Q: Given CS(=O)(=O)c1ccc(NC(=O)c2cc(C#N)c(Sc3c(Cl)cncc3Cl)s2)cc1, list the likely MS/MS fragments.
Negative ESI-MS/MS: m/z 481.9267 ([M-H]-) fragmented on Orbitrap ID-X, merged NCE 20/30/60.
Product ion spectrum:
**big peaks (over 30%)** 137.9476	284.9109
**mid-size peaks (5 to 30%)** 81.9754	105.9754	145.9569	177.9290	481.9244
**small peaks (up to 5%)** 74.0032	196.0070	328.9007
